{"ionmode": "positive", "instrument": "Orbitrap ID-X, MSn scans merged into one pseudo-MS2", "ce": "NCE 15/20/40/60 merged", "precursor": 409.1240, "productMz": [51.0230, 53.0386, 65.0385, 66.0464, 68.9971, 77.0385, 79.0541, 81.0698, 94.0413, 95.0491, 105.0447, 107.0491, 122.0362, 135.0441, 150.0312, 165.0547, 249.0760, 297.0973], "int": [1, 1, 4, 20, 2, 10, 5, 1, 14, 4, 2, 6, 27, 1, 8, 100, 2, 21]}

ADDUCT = [M+H]+
FORMULA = C18H20N2O9
SMILES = COc1cc(O)cc(C)c1C(=O)OC1C(O)C(CO)OC1n1ccc(=O)[nH]c1=O
NAME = Kipukasin H
